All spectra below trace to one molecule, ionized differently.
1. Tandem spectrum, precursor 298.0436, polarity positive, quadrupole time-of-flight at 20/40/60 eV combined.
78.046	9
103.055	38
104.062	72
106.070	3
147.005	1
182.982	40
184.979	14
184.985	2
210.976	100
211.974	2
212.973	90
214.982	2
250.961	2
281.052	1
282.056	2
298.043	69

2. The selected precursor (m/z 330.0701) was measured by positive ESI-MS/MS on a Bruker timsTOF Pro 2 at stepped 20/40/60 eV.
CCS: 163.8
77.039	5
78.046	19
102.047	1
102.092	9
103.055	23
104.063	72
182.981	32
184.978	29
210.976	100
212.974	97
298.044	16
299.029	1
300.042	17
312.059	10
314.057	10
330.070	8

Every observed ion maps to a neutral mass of 329.0625 from 298.0436 as [M+H-CH3OH]+, 329.0628 from 330.0701 as [M+H]+.
FORMULA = C14H20BrNO3
FRAGMENTS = from the [M+H]+ precursor, 298.044 C13H17BrNO2+; 210.976 C9H8BrO+; 182.981 C8H8Br+; 104.063 C8H8+; 103.055 C8H7+
SMILES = COCC(O)CN(C)C(=O)c1cc(C)cc(C)c1Br
